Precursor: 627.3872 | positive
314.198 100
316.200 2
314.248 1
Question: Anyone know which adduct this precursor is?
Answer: [2M+H]+
Question: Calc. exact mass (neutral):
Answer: 313.1903
Question: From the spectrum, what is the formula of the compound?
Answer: C17H23N5O
Question: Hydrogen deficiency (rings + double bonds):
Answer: 9
Question: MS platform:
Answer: Bruker timsTOF Pro 2
Question: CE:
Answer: 20 eV
